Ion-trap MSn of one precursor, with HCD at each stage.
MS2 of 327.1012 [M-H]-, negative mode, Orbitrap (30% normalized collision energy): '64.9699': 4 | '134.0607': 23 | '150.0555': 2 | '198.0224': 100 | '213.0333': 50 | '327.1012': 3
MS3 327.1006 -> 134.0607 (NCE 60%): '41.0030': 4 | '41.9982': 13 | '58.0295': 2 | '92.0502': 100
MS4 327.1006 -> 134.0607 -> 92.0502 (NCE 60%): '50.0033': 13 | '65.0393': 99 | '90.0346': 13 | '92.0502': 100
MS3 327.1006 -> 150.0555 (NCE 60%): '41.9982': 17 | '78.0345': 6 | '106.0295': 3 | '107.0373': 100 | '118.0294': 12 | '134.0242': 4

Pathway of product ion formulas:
C14H19N2O5S- -(C6H11NO4S)-> C8H8NO- -(C2H2O)-> C6H6N-
formula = C14H20N2O5S
smiles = CC(=O)Nc1ccc(S(=O)(=O)NC(CC(C)C)C(=O)O)cc1
